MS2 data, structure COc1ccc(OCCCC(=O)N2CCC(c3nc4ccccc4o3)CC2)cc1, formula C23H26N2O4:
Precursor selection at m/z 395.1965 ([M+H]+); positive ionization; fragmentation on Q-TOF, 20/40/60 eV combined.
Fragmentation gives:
94.065 ... 42, 137.060 ... 64, 160.076 ... 68, 186.092 ... 233, 203.118 ... 189, 229.098 ... 99, 271.144 ... 999, 395.197 ... 249
